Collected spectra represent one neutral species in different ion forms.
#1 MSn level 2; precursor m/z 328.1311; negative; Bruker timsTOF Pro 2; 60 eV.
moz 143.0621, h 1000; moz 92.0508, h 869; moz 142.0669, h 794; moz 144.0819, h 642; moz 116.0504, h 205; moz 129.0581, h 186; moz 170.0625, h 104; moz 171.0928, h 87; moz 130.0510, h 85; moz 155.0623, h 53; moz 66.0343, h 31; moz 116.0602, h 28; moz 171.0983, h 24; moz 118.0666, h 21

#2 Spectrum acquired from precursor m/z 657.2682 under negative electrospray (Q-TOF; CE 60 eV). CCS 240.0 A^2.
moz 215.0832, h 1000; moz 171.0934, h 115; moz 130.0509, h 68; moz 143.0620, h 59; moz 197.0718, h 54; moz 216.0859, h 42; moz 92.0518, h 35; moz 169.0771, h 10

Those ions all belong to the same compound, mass 329.1384 from 328.1311 as [M-H]-, 329.1377 from 657.2682 as [2M-H]-.
Formula: C17H19N3O4
Fragments: from the [M-H]- precursor, 171.0928 C11H11N2-; 143.0621 C9H7N2-; 142.0669 C10H8N-; 130.0510 C5H8NO3-; 92.0508 C6H6N-
Smiles: O=C(O)C1COCCN1C(=O)CCc1cnn(-c2ccccc2)c1
